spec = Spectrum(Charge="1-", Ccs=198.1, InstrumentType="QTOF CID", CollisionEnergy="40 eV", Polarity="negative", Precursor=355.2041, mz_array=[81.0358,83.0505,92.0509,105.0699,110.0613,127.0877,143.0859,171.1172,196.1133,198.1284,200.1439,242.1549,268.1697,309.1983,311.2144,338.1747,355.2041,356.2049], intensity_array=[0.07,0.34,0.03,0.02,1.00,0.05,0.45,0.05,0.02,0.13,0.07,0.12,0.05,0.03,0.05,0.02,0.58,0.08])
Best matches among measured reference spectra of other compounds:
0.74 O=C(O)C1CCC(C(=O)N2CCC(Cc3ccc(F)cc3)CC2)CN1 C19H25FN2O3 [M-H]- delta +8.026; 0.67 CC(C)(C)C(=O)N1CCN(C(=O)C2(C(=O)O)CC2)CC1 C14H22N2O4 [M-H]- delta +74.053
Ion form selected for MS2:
[M-H]-
Deduce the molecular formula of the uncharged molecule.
C21H28N2O3
State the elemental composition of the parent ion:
C21H27N2O3-
2D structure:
O=C(O)C1CCC(C(=O)N2CCC3(CCc4ccccc4C3)CC2)CN1
